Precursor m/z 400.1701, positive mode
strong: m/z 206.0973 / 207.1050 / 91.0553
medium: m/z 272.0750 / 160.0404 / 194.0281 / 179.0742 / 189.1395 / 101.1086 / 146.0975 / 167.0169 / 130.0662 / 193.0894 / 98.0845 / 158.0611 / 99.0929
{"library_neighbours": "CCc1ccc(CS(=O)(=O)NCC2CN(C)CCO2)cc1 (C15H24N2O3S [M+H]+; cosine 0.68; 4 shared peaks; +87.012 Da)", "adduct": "[M+H]+", "formula": "C21H25N3O3S", "diagnostic_ions": "91.0553 = benzyl/tropylium", "smiles": "CN1CCN(C(C(=O)Nc2ccc3c(c2)S(=O)(=O)CC3)c2ccccc2)CC1", "name": "N-(1,1-dioxo-2,3-dihydro-1lambda6-benzothiophen-6-yl)-2-(4-methylpiperazin-1-yl)-2-phenylacetamide", "instrument": "Bruker timsTOF Pro 2", "collision_energy": "60 eV", "ccs": "197.7"}
